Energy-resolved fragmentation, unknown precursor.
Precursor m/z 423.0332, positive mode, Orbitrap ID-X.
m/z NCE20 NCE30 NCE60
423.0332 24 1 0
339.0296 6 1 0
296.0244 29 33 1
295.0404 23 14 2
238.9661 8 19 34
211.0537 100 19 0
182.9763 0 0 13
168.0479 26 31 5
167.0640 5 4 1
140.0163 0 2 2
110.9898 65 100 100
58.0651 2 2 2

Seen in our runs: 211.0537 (C9H11N2O2S+) tops the low-energy scan, 110.9898 (C5H3OS+) tops the high-energy scan.
{"adduct": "[M+H]+", "fragments": "296.0244 C14H12Cl2NO2+; 295.0404 C14H13Cl2N2O+; 238.9661 C11H5Cl2O2+; 211.0537 C9H11N2O2S+; 182.9763 C9H5Cl2+; 168.0479 C8H10NOS+; 110.9898 C5H3OS+", "formula": "C19H16Cl2N2O3S", "smiles": "O=C(NCCCNC(=O)c1cccs1)c1ccc(-c2ccc(Cl)c(Cl)c2)o1"}
